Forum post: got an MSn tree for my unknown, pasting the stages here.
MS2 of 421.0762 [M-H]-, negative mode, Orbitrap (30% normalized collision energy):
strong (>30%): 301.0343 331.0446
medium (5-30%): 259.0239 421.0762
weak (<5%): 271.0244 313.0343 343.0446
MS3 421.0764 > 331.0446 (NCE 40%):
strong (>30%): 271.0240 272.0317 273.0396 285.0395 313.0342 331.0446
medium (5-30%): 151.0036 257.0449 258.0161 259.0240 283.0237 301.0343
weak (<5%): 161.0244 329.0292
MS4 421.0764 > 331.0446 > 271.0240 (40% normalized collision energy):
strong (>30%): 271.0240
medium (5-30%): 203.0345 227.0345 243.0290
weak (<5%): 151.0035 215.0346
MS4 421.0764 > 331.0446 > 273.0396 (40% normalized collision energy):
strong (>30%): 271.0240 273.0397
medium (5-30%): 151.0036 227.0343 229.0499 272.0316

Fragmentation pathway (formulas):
C19H17O11- -(C3H6O3)-> C16H11O8- -(C2H4O2)-> C14H7O6-
C19H17O11- -(C3H6O3)-> C16H11O8- -(C2H2O2)-> C14H9O6-
- Elemental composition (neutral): C19H18O11
- NP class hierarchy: Shikimates and Phenylpropanoids; Xanthones; Plant xanthones
- Molecular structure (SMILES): c1(O)cc2c(=O)c3c(O)cc(O)c(C4OC(CO)C(O)C(O)C4O)c3oc2cc1O
- What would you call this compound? Isomangiferin
- Which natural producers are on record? Iris domestica, Mangifera indica, Hypericum sikokumontanum and others
